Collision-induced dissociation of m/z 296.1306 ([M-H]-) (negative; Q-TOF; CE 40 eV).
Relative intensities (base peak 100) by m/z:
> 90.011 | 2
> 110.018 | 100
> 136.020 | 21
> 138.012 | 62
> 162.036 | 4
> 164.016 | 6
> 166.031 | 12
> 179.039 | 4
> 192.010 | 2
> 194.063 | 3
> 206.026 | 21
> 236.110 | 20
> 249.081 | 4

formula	C15H20FNO4
smiles	COC(=O)C(CC(C)C)N(C)C(=O)c1ccc(O)c(F)c1
